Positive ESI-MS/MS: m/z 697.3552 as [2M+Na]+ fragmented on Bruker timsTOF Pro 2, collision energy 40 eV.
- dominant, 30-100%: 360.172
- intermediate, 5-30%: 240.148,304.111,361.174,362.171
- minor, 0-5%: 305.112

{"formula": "C17H27N3O2S", "fragments": "240.148 C13H19N3Na+", "smiles": "CN1C2CCC1CN(c1ccc(S(=O)(=O)C(C)(C)C)nc1)CC2"}
